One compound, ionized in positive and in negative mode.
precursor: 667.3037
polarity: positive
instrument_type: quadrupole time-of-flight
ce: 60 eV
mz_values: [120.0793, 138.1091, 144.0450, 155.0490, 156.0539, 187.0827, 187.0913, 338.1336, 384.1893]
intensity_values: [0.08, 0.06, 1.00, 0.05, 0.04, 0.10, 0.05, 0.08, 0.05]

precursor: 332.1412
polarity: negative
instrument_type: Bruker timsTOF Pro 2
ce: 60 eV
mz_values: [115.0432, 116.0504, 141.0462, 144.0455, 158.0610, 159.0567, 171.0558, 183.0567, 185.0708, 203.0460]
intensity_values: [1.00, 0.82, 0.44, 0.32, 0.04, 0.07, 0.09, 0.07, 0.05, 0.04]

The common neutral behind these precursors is 333.1482 from 667.3037 as [2M+H]+; 333.1485 from 332.1412 as [M-H]-.
Empirical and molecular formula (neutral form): C20H19N3O2
Major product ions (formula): from the [2M+H]+ precursor, 155.0490 C11H7O+; 144.0450 C9H6NO+; 120.0793 C8H10N+
Structure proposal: Cc1ccccc1C1C(=O)NCCN1C(=O)c1cccc(CC#N)c1
